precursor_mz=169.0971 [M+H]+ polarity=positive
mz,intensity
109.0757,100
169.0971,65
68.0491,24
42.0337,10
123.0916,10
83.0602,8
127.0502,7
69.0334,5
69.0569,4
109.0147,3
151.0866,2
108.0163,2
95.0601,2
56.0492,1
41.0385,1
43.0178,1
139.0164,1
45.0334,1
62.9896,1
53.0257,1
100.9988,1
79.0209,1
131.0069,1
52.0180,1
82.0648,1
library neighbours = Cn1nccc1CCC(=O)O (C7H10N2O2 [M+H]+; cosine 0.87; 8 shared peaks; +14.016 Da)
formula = C8H12N2O2
fragments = 123.0916 C7H11N2+; 109.0757 C6H9N2+; 83.0602 C4H7N2+
neutral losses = CH2O2 (formic acid (or H2O + CO)) to 123.0916; C2H4O2 (acetic acid) to 109.0757
smiles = Cc1n[nH]c(C)c1CCC(=O)O
name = 3-(3,5-dimethyl-1H-pyrazol-4-yl)propanoic acid
instrument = Orbitrap ID-X
collision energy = merged NCE 20/30/60
